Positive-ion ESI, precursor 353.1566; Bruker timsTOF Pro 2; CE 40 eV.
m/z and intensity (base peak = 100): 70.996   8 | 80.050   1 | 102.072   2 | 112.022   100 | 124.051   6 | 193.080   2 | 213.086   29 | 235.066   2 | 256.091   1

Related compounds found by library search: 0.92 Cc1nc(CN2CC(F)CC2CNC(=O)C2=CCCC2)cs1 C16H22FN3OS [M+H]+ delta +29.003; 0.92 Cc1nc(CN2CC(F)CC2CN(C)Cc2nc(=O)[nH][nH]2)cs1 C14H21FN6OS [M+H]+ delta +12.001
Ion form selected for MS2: [M+H]+
Formulas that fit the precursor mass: C10H24F3N4O4P (+1.7 ppm), C15H21FN6OS (+3.3 ppm), C16H30Cl2N2S (-3.8 ppm), C15H16N10O (-4.3 ppm), C19H26Cl2N2 (+5.7 ppm); 62 CHNOPSFCl formulas within 10 ppm
Top-ranked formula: C15H21FN6OS
Give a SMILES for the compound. Cc1nc(CN2CC(F)CC2CNC(=O)Nc2cnn(C)c2)cs1
